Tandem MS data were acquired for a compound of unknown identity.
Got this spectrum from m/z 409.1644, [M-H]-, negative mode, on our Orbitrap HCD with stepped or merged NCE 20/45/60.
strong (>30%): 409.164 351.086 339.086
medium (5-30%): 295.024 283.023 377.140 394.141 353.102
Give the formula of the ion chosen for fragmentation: C24H25O6-
The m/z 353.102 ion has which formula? C20H17O6-
What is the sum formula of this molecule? C24H26O6
IHD? 12
Which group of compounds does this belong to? Benzopyrans
Predicted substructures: phenol; methoxy; benzene ring; prenyl
Molecular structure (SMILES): COc1c(O)cc2oc3cc4c(c(O)c3c(=O)c2c1CC=C(C)C)CCC(C)(C)O4
Assigned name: 3-isomangostin
